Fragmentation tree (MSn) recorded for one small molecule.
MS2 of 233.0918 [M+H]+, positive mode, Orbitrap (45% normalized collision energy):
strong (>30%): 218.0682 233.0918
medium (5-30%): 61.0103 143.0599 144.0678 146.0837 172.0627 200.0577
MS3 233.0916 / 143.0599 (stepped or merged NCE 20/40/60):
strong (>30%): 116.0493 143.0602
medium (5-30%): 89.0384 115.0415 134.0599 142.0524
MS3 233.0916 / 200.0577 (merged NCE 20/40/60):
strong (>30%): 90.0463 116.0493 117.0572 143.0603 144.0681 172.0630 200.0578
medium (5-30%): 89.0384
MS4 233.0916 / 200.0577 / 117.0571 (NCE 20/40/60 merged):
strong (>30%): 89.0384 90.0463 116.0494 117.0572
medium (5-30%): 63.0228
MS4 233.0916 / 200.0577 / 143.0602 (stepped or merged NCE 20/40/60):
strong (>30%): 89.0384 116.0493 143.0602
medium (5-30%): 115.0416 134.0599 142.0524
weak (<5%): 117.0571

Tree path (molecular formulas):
C12H13N2O3+, minus C3H6O3 gives C9H7N2+
C12H13N2O3+, minus CH5O gives C11H8N2O2+, minus C3HNO2 gives C8H7N+
C12H13N2O3+, minus CH5O gives C11H8N2O2+, minus C2HO2 gives C9H7N2+
1. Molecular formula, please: C12H12N2O3
2. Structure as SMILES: O=C(O)c1ccc2c(c1)NC(=O)C1CCCN21
